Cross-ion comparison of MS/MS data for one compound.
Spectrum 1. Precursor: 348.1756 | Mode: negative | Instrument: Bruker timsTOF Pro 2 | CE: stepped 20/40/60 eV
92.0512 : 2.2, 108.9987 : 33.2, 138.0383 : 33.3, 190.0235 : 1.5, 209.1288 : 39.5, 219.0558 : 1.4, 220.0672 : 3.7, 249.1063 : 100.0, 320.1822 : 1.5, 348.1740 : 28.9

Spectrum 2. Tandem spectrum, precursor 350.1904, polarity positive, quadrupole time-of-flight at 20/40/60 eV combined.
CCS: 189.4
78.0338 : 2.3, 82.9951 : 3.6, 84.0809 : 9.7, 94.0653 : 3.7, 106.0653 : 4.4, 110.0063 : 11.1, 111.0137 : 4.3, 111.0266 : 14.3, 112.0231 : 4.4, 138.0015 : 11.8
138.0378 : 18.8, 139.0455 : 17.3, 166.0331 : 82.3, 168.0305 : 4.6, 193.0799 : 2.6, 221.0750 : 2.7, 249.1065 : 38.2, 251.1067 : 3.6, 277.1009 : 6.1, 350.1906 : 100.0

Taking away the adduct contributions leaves 349.1829 from 348.1756 as [M-H]-; 349.1831 from 350.1904 as [M+H]+.
{"formula": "C18H27N3O2S", "fragments": "from the [M-H]- precursor, 249.1063 C13H17N2OS-; 220.0672 C11H12N2OS-; 209.1288 C11H17N2O2-; 138.0383 C7H8NS-; 108.9987 C5H3NS-", "name": "N-tert-butyl-1-[2-(ethylsulfanyl)pyridine-4-carbonyl]piperidine-2-carboxamide", "smiles": "CCSc1cc(C(=O)N2CCCCC2C(=O)NC(C)(C)C)ccn1"}
